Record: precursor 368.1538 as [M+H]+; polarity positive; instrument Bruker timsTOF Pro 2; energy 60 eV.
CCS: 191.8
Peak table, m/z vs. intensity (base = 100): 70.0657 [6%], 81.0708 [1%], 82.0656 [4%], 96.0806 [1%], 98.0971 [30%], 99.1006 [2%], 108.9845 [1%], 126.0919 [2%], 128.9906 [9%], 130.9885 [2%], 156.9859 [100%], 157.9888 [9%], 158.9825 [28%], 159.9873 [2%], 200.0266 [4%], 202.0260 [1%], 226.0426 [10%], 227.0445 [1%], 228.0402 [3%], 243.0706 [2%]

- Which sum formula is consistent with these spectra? C18H23ClFN3O2
- Substructures: amide; secondary amine; benzene ring; piperidine; piperazine; aryl fluoride; aryl chloride
- Propose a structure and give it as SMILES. CC1NCCCC1C(=O)N1CCN(C(=O)c2ccc(Cl)cc2F)CC1
